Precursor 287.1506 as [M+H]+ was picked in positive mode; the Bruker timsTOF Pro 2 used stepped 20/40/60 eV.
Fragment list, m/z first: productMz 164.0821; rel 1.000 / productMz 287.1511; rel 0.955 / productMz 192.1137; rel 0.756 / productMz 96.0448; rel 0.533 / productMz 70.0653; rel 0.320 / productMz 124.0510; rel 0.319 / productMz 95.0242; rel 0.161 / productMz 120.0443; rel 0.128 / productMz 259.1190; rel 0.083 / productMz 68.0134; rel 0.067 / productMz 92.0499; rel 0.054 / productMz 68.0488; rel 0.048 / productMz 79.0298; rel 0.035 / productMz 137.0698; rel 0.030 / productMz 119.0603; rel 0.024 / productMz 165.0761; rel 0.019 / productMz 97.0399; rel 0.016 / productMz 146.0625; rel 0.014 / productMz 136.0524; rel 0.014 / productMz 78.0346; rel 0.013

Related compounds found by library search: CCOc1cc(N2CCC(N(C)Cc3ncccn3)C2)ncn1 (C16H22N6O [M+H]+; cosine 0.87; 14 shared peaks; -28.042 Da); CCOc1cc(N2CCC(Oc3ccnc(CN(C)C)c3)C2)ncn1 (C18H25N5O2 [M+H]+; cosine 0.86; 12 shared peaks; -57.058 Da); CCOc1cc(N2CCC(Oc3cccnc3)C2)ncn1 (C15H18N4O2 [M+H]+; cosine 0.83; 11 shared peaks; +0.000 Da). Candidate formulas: C7H20ClFN8O (+0.2 ppm), C15H18N4O2 (+1.2 ppm), C10H19ClN8 (+4.2 ppm), C7H23ClN8S (-7.6 ppm); 24 CHNOPSFCl formulas within 10 ppm. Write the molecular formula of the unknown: C15H18N4O2. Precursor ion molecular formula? C15H19N4O2+. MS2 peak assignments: 259.1190 C13H15N4O2+; 192.1137 C10H14N3O+; 164.0821 C8H10N3O+; 124.0510 C5H6N3O+; 120.0443 C7H6NO+; 96.0448 C5H6NO+; 95.0242 C4H3N2O+; 70.0653 C4H8N+. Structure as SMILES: CCOc1cc(N2CCC(Oc3ccncc3)C2)ncn1.
